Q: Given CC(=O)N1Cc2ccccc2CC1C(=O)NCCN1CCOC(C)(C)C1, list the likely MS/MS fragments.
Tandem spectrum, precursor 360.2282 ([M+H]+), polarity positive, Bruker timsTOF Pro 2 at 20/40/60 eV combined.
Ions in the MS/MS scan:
MAJOR, over 30%: [132.081 [C9H10N+]; 174.092 [C11H12NO+]; 360.228 [C20H30N3O3+]]
MODERATE, 5 to 30%: [130.066 [C9H8N+]; 142.123 [C8H16NO+]; 202.087 [C12H12NO2+]; 245.129 [C14H17N2O2+]]
MINOR, up to 5%: [72.045 [C3H6NO+]; 117.058 [C8H7N+]; 342.218 [C20H28N3O2+]]
CCS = 183.6
